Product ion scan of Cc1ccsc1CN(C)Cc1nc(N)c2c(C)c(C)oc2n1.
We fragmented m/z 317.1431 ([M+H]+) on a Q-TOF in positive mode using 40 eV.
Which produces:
STRONG (>30%) | 111.0268
MEDIUM (5-30%) | 205.1093; 176.0830
WEAK (<5%) | 77.0392
